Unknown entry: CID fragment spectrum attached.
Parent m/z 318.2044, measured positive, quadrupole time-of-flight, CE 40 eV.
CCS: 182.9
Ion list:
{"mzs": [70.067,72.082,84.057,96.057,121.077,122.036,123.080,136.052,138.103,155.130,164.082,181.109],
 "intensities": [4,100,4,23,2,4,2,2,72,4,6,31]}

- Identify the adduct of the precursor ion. [M+H]+
- Formula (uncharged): C15H23N7O
- Elucidated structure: CC1CC1c1cc(NC(=O)Nc2ccn(CCN(C)C)n2)[nH]n1
